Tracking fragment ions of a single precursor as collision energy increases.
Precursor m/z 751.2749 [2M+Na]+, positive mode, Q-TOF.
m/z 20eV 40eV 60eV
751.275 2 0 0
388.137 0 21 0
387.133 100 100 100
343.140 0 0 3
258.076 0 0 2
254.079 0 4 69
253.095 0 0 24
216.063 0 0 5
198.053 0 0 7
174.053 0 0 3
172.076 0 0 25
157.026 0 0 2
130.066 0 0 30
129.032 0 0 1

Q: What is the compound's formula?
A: C21H20N2O4
Q: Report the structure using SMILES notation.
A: CC(=O)N1C=Cc2ccccc2C1CC(=O)NC(C(=O)O)c1ccccc1
